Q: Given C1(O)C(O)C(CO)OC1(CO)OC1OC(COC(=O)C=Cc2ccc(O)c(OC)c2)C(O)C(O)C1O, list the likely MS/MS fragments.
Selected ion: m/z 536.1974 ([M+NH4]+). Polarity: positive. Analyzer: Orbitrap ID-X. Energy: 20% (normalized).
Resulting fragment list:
strong (>30%): 177.055
medium (5-30%): 339.108 357.118
weak (<5%): 195.065
